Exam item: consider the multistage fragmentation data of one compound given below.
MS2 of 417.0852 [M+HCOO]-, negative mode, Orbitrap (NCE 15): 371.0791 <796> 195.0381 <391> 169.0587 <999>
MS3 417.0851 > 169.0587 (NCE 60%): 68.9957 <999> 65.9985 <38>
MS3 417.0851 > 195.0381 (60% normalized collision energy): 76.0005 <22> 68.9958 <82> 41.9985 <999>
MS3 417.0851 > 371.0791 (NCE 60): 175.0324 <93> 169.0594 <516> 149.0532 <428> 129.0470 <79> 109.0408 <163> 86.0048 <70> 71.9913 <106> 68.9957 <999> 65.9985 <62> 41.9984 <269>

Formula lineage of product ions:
C16H16F3N4O4S- -(CH2O2)-> C15H14F3N4O2S-
{"formula": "C15H15F3N4O2S", "smiles": "CC(NC(=O)Nc1csnc1-c1ccccc1)C(=O)NCC(F)(F)F"}
